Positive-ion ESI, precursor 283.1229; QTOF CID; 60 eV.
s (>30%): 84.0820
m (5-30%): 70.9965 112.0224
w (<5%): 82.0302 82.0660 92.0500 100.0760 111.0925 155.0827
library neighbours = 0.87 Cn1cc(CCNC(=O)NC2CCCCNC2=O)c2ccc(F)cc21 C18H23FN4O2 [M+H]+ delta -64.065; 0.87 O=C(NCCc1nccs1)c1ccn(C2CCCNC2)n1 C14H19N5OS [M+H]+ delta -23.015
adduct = [M+H]+
neutral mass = 282.1150
candidate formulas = C12H15F5N2 (+0.3 ppm), C12H18N4O2S (+2.0 ppm), C14H19ClN2O2 (+7.5 ppm), C13H19N2O3P (+8.1 ppm), C12H15FN4O3 (+9.9 ppm); 25 CHNOPSFCl formulas within 10 ppm
formula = C12H18N4O2S
fragments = 112.0224 C5H6NS+, 84.0820 C5H10N+
smiles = Cc1nc(CNC(=O)NC2CCCCNC2=O)cs1
